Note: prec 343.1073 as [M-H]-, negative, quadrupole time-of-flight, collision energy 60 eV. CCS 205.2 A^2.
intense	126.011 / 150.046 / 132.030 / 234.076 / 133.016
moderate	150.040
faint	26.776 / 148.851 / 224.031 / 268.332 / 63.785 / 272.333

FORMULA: C16H17ClN6O
GROUPS: aniline nitrogen; benzene ring; pyrrolidine; pyrazole; pyrimidine; aryl chloride
SMILES: O=c1nc(NCC2CCN(c3ccccc3Cl)C2)[nH]c2[nH]ncc12
NAME: 6-({[1-(2-chlorophenyl)pyrrolidin-3-yl]methyl}amino)-1H,4H,7H-pyrazolo[3,4-d]pyrimidin-4-one
